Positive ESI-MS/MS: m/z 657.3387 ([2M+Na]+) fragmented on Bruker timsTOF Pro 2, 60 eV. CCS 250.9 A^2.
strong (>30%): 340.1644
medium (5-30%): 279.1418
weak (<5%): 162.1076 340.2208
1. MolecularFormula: C17H23N3O3
2. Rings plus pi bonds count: 8
